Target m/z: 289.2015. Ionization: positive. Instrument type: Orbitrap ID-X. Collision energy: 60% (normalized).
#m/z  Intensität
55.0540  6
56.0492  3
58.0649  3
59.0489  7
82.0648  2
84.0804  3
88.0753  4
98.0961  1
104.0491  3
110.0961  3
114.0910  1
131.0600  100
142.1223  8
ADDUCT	[M+H]+
FORMULA	C16H24N4O
NAME	N-[(1H-1,3-benzodiazol-5-yl)methyl]-1-(2-methoxyethyl)piperidin-4-amine
SMILES	c1nc2ccc(CNC3CCN(CCOC)CC3)cc2[nH]1
